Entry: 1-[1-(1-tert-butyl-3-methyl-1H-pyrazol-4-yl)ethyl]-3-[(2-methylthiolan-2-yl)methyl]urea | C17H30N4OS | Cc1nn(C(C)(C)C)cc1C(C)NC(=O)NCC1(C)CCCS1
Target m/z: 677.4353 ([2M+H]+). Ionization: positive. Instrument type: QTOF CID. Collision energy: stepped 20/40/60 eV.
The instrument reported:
| m/z | rel. int. | ion |
|---|---|---|
| 109.077 | 15 | C6H9N2+ |
| 115.059 | 7 | C6H11S+ |
| 139.125 | 23 | C8H15N2+ |
| 165.139 | 11 | C10H17N2+ |
| 339.222 | 100 | C17H31N4OS+ |
CCS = 257.2
